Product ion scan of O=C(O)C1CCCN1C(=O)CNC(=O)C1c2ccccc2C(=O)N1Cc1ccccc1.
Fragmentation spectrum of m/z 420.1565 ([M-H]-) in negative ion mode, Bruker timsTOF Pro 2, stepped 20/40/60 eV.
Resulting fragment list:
strong (>30%): 131.0378 [C8H5NO-] 222.0933 [C15H12NO-] 305.0947 [C18H13N2O3-] 420.1570 [C23H22N3O5-]
medium (5-30%): 114.0566 [C5H8NO2-] 153.0676 [C7H9N2O2-] 171.0777 [C7H11N2O3-] 197.0572 [C8H9N2O4-] 261.1042 [C17H13N2O-]
weak (<5%): 285.1114
